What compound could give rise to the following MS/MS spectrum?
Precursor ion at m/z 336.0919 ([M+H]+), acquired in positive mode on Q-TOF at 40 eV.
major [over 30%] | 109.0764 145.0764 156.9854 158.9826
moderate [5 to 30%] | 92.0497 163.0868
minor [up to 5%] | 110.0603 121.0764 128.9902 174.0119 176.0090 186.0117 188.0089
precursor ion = C16H16ClFN3O2+
fragments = 156.9854 C7H3ClFO+; 145.0764 C9H9N2+; 109.0764 C6H9N2+
formula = C16H15ClFN3O2
rdbe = 10
name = 3-[(4-chloro-2-fluorophenyl)formamido]-N-(5-methylpyridin-2-yl)propanamide
smiles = Cc1ccc(NC(=O)CCNC(=O)c2ccc(Cl)cc2F)nc1
